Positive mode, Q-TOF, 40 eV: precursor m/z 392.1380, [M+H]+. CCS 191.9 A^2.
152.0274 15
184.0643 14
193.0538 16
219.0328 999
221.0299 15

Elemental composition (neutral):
C19H22ClN3O4
Annotate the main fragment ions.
219.0328 C11H8ClN2O+
Substructures:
carboxylic acid; amide; benzene ring; pyrazole; aryl chloride
Annotation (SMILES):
Cc1c(C(=O)N(CCC(=O)O)C2CCOCC2)cnn1-c1ccccc1Cl
